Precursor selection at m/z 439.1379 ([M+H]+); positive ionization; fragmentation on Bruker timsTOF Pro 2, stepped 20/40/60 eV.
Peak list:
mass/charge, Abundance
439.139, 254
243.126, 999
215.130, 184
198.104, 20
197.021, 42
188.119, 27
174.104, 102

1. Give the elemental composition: C21H22N6OS2
2. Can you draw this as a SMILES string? Cc1cc(C)nc(-n2nc(C)c(CC(=O)Nc3nc(-c4ccc(C)s4)cs3)c2C)n1
